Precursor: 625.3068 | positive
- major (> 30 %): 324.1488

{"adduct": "[2M+Na]+", "formula": "C17H20FN3O", "instrument": "Bruker timsTOF Pro 2", "collision_energy": "20 eV", "ccs": "253.4"}
